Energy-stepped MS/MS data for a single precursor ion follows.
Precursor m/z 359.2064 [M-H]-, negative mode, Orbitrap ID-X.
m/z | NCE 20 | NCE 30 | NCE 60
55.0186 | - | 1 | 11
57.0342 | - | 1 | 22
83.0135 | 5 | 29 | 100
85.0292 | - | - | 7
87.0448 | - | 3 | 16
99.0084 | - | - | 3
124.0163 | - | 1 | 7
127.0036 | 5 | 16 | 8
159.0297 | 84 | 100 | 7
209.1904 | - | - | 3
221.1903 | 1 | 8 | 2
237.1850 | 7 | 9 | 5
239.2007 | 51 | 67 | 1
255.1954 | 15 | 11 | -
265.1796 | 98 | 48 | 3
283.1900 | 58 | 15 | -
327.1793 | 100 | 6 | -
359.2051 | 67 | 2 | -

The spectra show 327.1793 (C17H27O6-) as the strongest signal at low energy, with 83.0135 (C4H3O2-) taking its place at high energy.
Formula: C18H32O7
Smiles: CCCCCCCCCCC(C(=O)O)C(O)(CCC(=O)OC)C(=O)O
